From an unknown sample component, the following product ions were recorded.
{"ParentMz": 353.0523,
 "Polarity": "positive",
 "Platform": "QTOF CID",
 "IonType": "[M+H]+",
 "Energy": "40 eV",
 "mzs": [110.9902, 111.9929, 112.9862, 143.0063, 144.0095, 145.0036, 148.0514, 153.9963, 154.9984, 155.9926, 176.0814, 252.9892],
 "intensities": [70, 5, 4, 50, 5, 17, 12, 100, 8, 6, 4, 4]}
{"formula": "C16H14ClFN2O2S", "smiles": "NC(=O)c1ccc(C(=O)N(Cc2c(F)cccc2Cl)C2CC2)s1", "name": "N2-[(2-chloro-6-fluorophenyl)methyl]-N2-cyclopropylthiophene-2,5-dicarboxamide"}
